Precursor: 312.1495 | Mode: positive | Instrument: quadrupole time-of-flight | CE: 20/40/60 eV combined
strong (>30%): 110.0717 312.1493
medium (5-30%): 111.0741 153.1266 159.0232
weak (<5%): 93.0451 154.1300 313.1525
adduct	[M+H]+
precursor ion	C13H22N5O2S+
fragments	110.0717 C5H8N3+
formula	C13H21N5O2S
smiles	CCn1cc(S(=O)(=O)Nc2n[nH]c(C)c2CC(C)C)cn1
name	1-ethyl-N-[5-methyl-4-(2-methylpropyl)-1H-pyrazol-3-yl]-1H-pyrazole-4-sulfonamide
